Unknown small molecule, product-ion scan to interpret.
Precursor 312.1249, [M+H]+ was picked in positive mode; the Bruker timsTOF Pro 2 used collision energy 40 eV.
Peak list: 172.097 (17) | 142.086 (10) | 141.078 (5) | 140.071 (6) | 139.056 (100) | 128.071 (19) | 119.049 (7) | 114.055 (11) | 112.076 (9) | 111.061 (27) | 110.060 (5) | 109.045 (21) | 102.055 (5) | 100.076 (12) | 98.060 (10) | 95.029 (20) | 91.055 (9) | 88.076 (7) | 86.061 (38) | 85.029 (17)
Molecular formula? C15H18FNO5. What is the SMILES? OC(=O)CC1CN(C(=O)C(C)Oc2cccc(F)c2)CCO1.
